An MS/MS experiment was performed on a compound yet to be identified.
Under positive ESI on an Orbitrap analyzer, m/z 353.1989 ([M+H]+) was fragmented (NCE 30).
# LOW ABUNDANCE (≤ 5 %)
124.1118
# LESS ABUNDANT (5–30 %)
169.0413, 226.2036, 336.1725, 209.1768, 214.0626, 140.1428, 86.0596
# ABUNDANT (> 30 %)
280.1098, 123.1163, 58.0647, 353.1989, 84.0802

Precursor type [M+H]+; M(neutral) = 353.1989 - 1.0073 = 352.1916 Da.
5 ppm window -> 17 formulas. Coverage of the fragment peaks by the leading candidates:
C18H29N2O3P +0.1 ppm, 100%
C10H25FN10OS -0.4 ppm, 96%
C19H29ClN2O2 -0.4 ppm, 100%
C17H25FN4O3 +1.6 ppm, 100%
C14H26F2N4O4 -1.7 ppm, 100%
Fragment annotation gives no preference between C19H29ClN2O2 and C18H29N2O3P; C19H29ClN2O2 is the formula (-0.4 ppm, RDBE 6).
Fragment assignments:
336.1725 C19H27ClNO2+, loss of ammonia (H3N)
280.1098 C15H19ClNO2+, loss of C4H11N
226.2036 C13H26N2O+, loss of C6H4ClO
214.0626 C10H13ClNO2+, loss of C9H17N
209.1768 C13H23NO+, loss of C6H7ClNO
169.0413 C9H10ClO+, loss of C10H20N2O
123.1163 C9H15+, loss of C10H15ClN2O2
84.0802 C5H10N+, loss of C14H20ClNO2; tetrahydropyridinium (piperidine type)
58.0647 C3H8N+, loss of C16H22ClNO2
Bond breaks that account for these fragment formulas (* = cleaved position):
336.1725 *C(C)(C)CC(CC(*)(C)C)NC(=O)C(C)(C)Oc1ccc(Cl)cc1
226.2036 *C(C)(C)C(=O)NC1CC(C)(C)NC(C)(C)C1
214.0626 *NC(=O)C(C)(C)Oc1ccc(Cl)cc1
169.0413 *C(C)(C)Oc1ccc(Cl)cc1
It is 2-(4-chlorophenoxy)-2-methyl-N-(2,2,6,6-tetramethylpiperidin-4-yl)propanamide, C19H29ClN2O2; SMILES string C1(C)(C)CC(NC(=O)C(C)(C)Oc2ccc(Cl)cc2)CC(C)(C)N1.
